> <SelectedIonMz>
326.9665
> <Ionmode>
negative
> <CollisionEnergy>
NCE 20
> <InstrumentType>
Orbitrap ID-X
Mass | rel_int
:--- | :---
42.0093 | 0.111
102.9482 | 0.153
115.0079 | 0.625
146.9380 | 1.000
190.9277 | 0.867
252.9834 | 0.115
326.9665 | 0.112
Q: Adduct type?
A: [M-H]-
Q: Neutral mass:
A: 327.9742
Q: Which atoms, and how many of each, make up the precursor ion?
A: C9H8BrN6OS-
Q: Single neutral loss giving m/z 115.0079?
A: C7H5BrN2O
Q: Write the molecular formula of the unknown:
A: C9H9BrN6OS
Q: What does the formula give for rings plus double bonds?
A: 8
Q: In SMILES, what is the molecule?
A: Cn1nnnc1SCC(=O)Nc1ccc(Br)cn1
